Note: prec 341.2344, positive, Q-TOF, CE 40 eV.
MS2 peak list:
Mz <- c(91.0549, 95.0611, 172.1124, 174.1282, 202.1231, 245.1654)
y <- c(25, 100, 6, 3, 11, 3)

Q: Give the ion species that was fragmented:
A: [M+H]+
Q: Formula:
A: C20H28N4O
Q: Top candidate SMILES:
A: CCN(Cc1cnn(C)c1)C(=O)C1CCN(Cc2ccccc2)CC1
